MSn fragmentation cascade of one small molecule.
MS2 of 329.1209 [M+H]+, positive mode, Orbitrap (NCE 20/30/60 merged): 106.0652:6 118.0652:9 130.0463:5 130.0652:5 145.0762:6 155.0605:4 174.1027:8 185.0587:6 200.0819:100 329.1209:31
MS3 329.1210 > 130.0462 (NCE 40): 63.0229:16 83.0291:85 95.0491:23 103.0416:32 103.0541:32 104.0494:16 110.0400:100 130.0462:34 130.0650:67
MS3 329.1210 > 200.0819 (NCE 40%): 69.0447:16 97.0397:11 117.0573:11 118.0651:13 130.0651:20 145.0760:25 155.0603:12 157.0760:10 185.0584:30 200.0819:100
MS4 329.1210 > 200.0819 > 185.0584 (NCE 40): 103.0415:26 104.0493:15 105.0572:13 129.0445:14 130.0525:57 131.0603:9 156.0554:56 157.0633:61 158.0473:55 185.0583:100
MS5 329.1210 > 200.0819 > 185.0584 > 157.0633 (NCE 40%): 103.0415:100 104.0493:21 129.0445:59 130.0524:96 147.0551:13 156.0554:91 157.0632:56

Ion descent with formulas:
C17H15F2N4O+ -(C11H9N3O)-> C6H6F2N+
C17H15F2N4O+ -(C6H5F2N)-> C11H10N3O+ -(CH3)-> C10H7N3O+ -(CO)-> C9H7N3+
Provide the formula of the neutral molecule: C17H14F2N4O. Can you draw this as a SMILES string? N(C(=O)Nc1cnn(C)c1-c1ccccc1)c1ccc(F)cc1F.
